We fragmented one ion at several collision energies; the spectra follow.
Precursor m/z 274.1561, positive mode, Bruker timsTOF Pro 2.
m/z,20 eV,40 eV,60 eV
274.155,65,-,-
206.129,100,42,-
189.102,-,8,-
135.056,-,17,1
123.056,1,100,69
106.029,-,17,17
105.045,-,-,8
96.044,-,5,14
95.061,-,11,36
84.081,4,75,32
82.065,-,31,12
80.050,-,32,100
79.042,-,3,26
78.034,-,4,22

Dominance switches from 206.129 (C11H16N3O+) to 80.050 (C5H6N+) across the collision energy range.
ADDUCT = [M+H]+
FRAGMENTS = 206.129 C11H16N3O+; 135.056 C7H7N2O+; 123.056 C6H7N2O+; 106.029 C6H4NO+; 96.044 C5H6NO+; 95.061 C5H7N2+; 84.081 C5H10N+; 82.065 C5H8N+
FORMULA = C15H19N3O2
SMILES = O=C(NC1CCN(C(=O)C2CC2)CC1)c1ccncc1
